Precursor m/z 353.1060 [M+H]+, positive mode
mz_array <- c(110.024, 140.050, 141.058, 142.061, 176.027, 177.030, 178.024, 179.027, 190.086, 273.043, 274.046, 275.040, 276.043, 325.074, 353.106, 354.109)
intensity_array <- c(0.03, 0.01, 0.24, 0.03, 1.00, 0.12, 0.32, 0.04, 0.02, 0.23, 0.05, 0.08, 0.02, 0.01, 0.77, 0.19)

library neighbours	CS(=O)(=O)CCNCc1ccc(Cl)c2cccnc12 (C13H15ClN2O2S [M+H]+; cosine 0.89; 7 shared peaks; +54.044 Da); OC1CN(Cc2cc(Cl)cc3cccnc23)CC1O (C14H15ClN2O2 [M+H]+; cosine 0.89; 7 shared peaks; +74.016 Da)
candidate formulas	C13H17ClN8S (+0.5 ppm), C20H17ClN2O2 (+2.5 ppm), C11H16N10S2 (-3.9 ppm), C13H19F3N4S2 (-4.5 ppm); 110 CHNOPSFCl formulas within 10 ppm
formula	C20H17ClN2O2
name	4-[(5-chloroquinolin-8-yl)methyl]-4-azatricyclo[5.2.2.0,2,6]undec-8-ene-3,5-dione
smiles	c12cccnc1c(CN1C(=O)C3C4C=CC(CC4)C3C1=O)ccc2Cl
instrument	Bruker timsTOF Pro 2
collision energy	stepped 20/40/60 eV
ccs	175.9
